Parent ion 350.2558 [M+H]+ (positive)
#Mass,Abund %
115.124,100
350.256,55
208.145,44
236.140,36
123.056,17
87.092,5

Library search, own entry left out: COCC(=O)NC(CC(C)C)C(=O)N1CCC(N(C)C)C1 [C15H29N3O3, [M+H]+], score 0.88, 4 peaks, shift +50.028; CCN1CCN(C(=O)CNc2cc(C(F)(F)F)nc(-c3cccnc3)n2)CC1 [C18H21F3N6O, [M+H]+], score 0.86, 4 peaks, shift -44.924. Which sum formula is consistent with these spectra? C18H31N5O2. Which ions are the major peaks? 236.140 C12H18N3O2+, 208.145 C11H18N3O+, 123.056 C6H7N2O+, 115.124 C6H15N2+, 87.092 C4H11N2+. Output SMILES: CCn1cc(C(=O)NC(CC(C)C)C(=O)N2CCC(N(C)C)C2)cn1. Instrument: Bruker timsTOF Pro 2. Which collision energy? 20 eV. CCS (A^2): 190.2.
